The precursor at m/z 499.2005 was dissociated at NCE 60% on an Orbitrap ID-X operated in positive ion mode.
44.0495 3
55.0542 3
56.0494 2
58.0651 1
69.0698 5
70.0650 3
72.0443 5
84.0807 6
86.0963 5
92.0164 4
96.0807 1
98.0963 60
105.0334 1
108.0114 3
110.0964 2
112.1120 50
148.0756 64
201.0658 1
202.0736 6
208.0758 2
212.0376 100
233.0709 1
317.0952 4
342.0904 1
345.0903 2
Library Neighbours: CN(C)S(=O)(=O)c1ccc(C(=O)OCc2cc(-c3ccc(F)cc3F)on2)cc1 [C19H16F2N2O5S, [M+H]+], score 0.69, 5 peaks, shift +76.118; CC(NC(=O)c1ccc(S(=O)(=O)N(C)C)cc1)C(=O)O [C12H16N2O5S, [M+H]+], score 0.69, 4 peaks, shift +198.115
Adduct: [M+H]+
Candidate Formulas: C25H30N4O5S (-0.9 ppm), C15H31ClF4N8O2S (+3.4 ppm), C18H35N4O8PS (+3.8 ppm); 173 CHNOPSFCl formulas within 5 ppm
Formula: C25H30N4O5S
Fragments: 212.0376 C9H10NO3S+; 148.0756 C9H10NO+; 112.1120 C7H14N+; 98.0963 C6H12N+; 84.0807 C5H10N+
Smiles: CN(C)S(=O)(=O)c1ccc(C(O)=C2C(=O)C(=O)N(CCN3CCCCC3)C2c2cccnc2)cc1
